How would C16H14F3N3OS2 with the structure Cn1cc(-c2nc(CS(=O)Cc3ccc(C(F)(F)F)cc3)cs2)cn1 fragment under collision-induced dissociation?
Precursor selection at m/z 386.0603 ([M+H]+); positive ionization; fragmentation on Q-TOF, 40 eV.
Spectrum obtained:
High, above 30% of base peak: [179.052, 178.044 [C8H8N3S+]]
Mid, 5-30%: [108.056, 70.995]
Low, below 5%: [181.047]
Collision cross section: 172.4
